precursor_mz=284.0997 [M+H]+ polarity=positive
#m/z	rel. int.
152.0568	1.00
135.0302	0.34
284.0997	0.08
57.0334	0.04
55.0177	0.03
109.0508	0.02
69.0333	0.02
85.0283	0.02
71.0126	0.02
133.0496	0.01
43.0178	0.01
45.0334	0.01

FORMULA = C10H13N5O5
FRAGMENTS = 152.0568 C5H6N5O+, 135.0302 C5H3N4O+, 57.0334 C3H5O+
CLASS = Nucleosides, nucleotides, and analogues > Purine nucleosides
NP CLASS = Carbohydrates; Nucleosides; Purine nucleos(t)ides
NAME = isoguanosine
SMILES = OCC1OC(n2cnc3c(N)[nH]c(=O)nc32)C(O)C1O
MAIN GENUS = Croton
INSTRUMENT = Orbitrap ID-X
COLLISION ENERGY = stepped or merged NCE 20/30/60
